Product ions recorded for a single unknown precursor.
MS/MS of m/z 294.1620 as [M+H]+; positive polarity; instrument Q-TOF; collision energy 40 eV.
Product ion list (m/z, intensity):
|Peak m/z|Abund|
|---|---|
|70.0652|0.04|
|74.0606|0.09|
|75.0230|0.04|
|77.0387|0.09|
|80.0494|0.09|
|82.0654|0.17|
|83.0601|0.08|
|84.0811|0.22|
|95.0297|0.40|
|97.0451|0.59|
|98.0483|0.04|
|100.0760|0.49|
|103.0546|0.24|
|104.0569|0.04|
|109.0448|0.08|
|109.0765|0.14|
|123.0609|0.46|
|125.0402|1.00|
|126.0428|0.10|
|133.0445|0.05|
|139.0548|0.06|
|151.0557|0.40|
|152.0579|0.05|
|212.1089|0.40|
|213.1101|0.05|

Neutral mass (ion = [M+H]+): 294.1620 - 1.0073 = 293.1547 Da.
10 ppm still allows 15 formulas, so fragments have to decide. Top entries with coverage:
C15H20FN3O2 +2.6 ppm, 97%
C18H19N3O +6.5 ppm, 66%
C8H17F2N9O +7.9 ppm, 92%
C10H18F3N7 -9.7 ppm, 53%
Since C15H20FN3O2 explains more fragment intensity than any rival, it was chosen (+2.6 ppm, RDBE 7).
Working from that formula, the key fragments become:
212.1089 C11H15FNO2+, loss of C4H6N2
151.0557 C9H8FO+, loss of C6H13N3O
125.0402 C7H6FO+, loss of C8H15N3O
123.0609 C8H8F+, loss of C7H13N3O2
103.0546 C8H7+, loss of C7H14FN3O2
100.0760 C5H10NO+, loss of C10H11FN2O
97.0451 C6H6F+, loss of C9H15N3O2
95.0297 C6H4F+, loss of C9H17N3O2
84.0811 C5H10N+, loss of C10H11FN2O2
Top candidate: 1-(4-fluorophenoxy)-3-{[2-(4-methyl-1H-pyrazol-1-yl)ethyl]amino}propan-2-ol, C15H20FN3O2, SMILES c1cc(F)ccc1OCC(O)CNCCn1cc(C)cn1
